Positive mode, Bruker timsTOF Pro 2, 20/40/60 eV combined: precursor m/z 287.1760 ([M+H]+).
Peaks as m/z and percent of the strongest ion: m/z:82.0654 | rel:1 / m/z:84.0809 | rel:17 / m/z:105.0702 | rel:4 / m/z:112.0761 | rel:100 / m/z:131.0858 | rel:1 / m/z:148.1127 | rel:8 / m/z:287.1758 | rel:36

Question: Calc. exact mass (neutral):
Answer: 286.1681
Question: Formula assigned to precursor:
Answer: C17H23N2O2+
Question: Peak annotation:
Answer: 148.1127 C10H14N+; 112.0761 C6H10NO+; 84.0809 C5H10N+
Question: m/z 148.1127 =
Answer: C10H14N+
Question: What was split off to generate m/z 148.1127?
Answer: C7H9NO2
Question: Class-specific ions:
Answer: 84.0809 = tetrahydropyridinium (piperidine type)
Question: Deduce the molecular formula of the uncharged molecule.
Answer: C17H22N2O2
Question: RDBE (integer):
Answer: 8
Question: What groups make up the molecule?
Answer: amide, lactam, benzene ring
Question: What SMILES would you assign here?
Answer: CN1C(=O)CCCC1C(=O)N1CCCc2ccccc2C1
